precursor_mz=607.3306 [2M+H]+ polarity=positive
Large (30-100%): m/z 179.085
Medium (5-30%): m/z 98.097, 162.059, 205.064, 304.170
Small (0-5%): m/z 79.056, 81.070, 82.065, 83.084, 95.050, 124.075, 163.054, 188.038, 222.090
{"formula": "C13H25N3O3S", "precursor_ion": "C26H51N6O6S2+", "rdbe": "3", "groups": "sulfonamide; urea; piperidine", "smiles": "C1CN(C(=O)NC2CCC(C)C2)CCC1CS(N)(=O)=O", "instrument": "Bruker timsTOF Pro 2", "collision_energy": "60 eV", "ccs": "237.6"}
